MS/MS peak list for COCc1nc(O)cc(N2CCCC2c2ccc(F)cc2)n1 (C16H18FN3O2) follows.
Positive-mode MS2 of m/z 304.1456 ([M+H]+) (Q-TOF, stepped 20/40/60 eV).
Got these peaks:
strong (>30%): 304.146
medium (5-30%): 109.045 149.077 89.072 134.050 272.120
weak (<5%): 147.061 129.070 133.045 208.109 168.078 128.062 137.059 146.053
